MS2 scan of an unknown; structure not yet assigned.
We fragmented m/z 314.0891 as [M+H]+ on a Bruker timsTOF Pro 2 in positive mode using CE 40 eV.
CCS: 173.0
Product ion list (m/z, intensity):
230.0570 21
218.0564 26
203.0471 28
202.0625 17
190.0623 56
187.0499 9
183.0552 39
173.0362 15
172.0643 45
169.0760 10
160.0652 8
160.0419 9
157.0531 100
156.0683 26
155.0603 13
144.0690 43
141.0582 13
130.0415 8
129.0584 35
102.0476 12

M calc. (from [M+H]+): 314.0891 - 1.0073 = 313.0818 Da
Even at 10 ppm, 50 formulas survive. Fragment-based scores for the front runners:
C14H11N5O4 +2.3 ppm, 100%
C12H13F2N5OS +3.0 ppm, 100%
C12H8FN9O -5.6 ppm, 98%
C14H11F4N3O -6.4 ppm, 98%
C9H17F2N5OS2 -7.8 ppm, 99%
Fragment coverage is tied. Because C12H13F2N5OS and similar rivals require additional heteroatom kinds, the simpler C14H11N5O4 is chosen (+2.3 ppm; RDBE 12).
Annotated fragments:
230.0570 C11H8N3O3+, loss of C3H4N2O
218.0564 C10H8N3O3+, loss of C4H4N2O
202.0625 C10H8N3O2+, loss of C4H4N2O2
190.0623 C9H8N3O2+, loss of C5H4N2O2
156.0683 C10H8N2+, loss of C4H4N3O4
155.0603 C10H7N2+, loss of C4H5N3O4
144.0690 C9H8N2+, loss of C5H4N3O4
Observed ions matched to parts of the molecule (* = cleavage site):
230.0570 *Cn1nc(-c2cccc([N+](=O)[O-])c2)ccc1=O
218.0564 *n1nc(-c2cccc([N+](=O)[O-])c2)ccc1=O
202.0625 *n1nc(-c2cccc([N+](*)=O)c2)ccc1=O
Final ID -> Cc1nc(Cn2nc(-c3cccc([N+](=O)[O-])c3)ccc2=O)no1 | C14H11N5O4
